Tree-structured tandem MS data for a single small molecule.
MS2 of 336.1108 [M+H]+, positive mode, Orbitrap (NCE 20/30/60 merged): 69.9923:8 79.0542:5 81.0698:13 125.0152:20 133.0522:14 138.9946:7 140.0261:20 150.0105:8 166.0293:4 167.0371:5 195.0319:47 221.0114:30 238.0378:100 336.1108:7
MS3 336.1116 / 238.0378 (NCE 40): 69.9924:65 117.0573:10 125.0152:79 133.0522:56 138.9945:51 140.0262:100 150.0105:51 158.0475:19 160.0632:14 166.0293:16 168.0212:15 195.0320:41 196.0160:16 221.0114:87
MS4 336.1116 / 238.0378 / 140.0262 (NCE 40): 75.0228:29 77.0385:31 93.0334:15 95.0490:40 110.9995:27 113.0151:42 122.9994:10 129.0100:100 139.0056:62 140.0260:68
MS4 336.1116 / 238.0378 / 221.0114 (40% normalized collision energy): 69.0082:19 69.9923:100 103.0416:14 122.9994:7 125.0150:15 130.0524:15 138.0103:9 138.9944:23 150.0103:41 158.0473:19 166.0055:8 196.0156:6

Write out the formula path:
C16H19ClN3O3+, minus C6H10O gives C10H9ClN3O2+, minus H3N gives C10H6ClN2O2+
FORMULA	C16H18ClN3O3
SMILES	O=C(Nc1cc(-c2cccc(Cl)c2)on1)NC1CCC(O)CC1
